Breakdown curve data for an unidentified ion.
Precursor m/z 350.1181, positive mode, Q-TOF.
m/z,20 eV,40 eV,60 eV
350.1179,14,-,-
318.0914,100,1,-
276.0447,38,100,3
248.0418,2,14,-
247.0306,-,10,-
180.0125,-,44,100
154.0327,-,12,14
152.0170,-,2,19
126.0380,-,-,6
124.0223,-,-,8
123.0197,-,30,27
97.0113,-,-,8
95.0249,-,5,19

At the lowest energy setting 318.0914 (C15H16N3O3S+) is the base peak; at the highest, 180.0125 (C8H6NO2S+) is.
Adduct	[M+H]+
Fragments	318.0914 C15H16N3O3S+; 276.0447 C12H10N3O3S+; 180.0125 C8H6NO2S+; 154.0327 C7H8NOS+; 152.0170 C7H6NOS+; 123.0197 C5H3N2O2+; 95.0249 C4H3N2O+
Formula	C16H19N3O4S
Name	methyl 4,5-dimethyl-2-(6-oxo-1-propyl-1,6-dihydropyridazine-3-amido)thiophene-3-carboxylate
Smiles	CCCn1nc(C(=O)Nc2sc(C)c(C)c2C(=O)OC)ccc1=O
